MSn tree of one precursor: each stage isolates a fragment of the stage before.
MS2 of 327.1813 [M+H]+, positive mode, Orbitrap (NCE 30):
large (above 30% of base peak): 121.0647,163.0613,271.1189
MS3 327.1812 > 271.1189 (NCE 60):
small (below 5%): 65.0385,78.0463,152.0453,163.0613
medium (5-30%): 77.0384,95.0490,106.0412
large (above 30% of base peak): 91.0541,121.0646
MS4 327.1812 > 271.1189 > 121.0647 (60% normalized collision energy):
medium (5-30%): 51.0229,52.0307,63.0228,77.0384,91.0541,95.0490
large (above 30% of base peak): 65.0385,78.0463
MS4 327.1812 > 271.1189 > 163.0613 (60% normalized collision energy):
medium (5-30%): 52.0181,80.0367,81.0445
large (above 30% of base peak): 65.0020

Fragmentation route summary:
C18H23N4O2+ -(C4H8)-> C14H15N4O2+ -(C6H6N4O)-> C8H9O+
C18H23N4O2+ -(C4H8)-> C14H15N4O2+ -(C7H8O)-> C7H7N4O+
What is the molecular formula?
C18H22N4O2
Top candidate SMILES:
COc1cccc(Cn2nc(C)c3cnn(C(C)(C)C)c3c2=O)c1
